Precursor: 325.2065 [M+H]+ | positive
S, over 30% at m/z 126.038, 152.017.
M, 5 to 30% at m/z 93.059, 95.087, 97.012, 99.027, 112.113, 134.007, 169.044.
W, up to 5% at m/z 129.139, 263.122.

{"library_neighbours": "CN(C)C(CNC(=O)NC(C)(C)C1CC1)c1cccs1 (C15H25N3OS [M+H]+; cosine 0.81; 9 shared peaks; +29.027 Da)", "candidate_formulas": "C16H28N4OS (+2.6 ppm), C15H33ClN2OS (-3.1 ppm), C18H29ClN2O (+7.3 ppm); 22 CHNOPSFCl formulas within 10 ppm", "formula": "C16H28N4OS", "fragments": "152.017 C7H6NOS+; 134.007 C7H4NS+; 126.038 C6H8NS+; 112.113 C7H14N+; 95.087 C7H11+", "smiles": "c1csc(C(CNC(=O)NCC2(N)CCCCC2)N(C)C)c1", "name": "1-[(1-aminocyclohexyl)methyl]-3-[2-(dimethylamino)-2-(thiophen-2-yl)ethyl]urea", "instrument": "Bruker timsTOF Pro 2", "collision_energy": "40 eV", "ccs": "181.9"}
